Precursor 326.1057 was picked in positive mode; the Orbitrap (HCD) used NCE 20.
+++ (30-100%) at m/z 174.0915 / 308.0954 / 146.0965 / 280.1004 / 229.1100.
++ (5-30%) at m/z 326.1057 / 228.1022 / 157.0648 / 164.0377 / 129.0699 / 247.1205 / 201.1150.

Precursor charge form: [M+H]+
Mass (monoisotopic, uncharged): 325.0984
Key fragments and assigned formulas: 308.0954 C15H18NO4S+, 174.0915 C11H12NO+, 146.0965 C10H12N+
Which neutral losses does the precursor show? H2O (water) to 308.0954
What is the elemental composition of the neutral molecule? C15H19NO5S
In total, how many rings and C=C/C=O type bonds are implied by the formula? 7
Identify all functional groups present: carboxylic acid; amide; benzene ring; pyrrolidine
What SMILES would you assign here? CC(C(=O)N1CC(C(=O)O)C(c2ccccc2)C1)S(C)(=O)=O
